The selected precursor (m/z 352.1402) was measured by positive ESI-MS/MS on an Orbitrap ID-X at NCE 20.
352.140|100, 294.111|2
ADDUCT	[M+H]+
FORMULA	C18H17N5O3
GROUPS	amide; benzene ring; pyridine; imidazole
SMILES	NC(=O)COc1ccc(C(=O)NCc2ccnc(-n3ccnc3)c2)cc1
